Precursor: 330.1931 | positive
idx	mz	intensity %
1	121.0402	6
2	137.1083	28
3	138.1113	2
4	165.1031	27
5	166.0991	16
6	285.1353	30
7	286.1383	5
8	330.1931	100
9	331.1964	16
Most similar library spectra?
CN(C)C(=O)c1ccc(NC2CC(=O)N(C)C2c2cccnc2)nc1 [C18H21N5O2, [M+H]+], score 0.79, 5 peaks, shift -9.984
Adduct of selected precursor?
[M+H]+
Formula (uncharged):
C17H23N5O2
Exercise: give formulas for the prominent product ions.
285.1353 C15H17N4O2+; 166.0991 C8H12N3O+; 165.1031 C9H13N2O+; 137.1083 C8H13N2+; 121.0402 C6H5N2O+
Elucidated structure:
Cc1nn(C)c(C)c1C(C)C(=O)Nc1ccc(C(=O)N(C)C)cn1
Instrument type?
Bruker timsTOF Pro 2
Energy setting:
20 eV
Collision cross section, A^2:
187.7
